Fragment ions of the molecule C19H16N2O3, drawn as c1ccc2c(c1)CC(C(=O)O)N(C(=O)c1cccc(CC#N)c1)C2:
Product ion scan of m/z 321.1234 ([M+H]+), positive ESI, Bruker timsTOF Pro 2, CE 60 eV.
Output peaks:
116.0499(1.00) (C8H6N+) / 89.0390(0.56) (C7H5+) / 130.0653(0.12) (C9H8N+) / 132.0809(0.04) (C9H10N+)
Collision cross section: 175.7
